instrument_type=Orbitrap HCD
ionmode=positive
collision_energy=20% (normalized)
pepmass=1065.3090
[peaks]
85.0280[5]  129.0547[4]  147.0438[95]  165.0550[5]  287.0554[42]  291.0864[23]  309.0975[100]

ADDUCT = [M+H]+
FORMULA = C48H56O27
SMILES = CC1OC(OC2C(Oc3c(-c4ccc(O)cc4)oc4cc(OC5OC(CO)C(O)C(OC6OC(CO)C(O)C(O)C6O)C5OC(=O)C=Cc5ccc(O)cc5)cc(O)c4c3=O)OC(CO)C(O)C2O)C(O)C(O)C1O
REPORTED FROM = Allium ursinum
